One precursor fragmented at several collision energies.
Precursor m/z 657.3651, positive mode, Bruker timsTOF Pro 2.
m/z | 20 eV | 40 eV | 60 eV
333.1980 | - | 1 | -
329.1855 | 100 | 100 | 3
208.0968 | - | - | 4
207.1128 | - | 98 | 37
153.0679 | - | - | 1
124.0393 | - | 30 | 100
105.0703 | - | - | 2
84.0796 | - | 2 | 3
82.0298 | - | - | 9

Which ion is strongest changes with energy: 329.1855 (C19H25N2O3+) at the low end, 124.0393 (C6H6NO2+) at the high end.
1. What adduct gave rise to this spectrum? [2M+H]+
2. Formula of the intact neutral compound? C19H24N2O3
3. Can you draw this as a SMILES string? Cc1ccc(C)c(OC2CCN(C(=O)c3c(C)noc3C)CC2)c1
